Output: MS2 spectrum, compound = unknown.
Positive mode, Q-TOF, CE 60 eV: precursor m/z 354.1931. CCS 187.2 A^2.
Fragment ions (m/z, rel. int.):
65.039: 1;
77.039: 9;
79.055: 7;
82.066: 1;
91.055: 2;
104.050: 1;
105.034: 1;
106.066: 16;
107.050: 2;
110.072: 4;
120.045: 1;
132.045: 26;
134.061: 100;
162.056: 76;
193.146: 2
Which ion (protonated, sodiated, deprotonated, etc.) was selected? [M+H]+
Formula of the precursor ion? C19H24N5O2+
Q: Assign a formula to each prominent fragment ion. 162.056 C9H8NO2+, 134.061 C8H8NO+, 132.045 C8H6NO+, 106.066 C7H8N+, 77.039 C6H5+
Give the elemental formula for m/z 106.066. C7H8N+
Loss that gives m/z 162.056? C10H16N4
Identify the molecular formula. C19H23N5O2
Rings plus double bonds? 11
Tentative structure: O=C1COc2ccc(CN3CCC(c4nnc5n4CCC5)CC3)cc2N1
Common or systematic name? 6-[(4-{5H,6H,7H-pyrrolo[2,1-c][1,2,4]triazol-3-yl}piperidin-1-yl)methyl]-3,4-dihydro-2H-1,4-benzoxazin-3-one
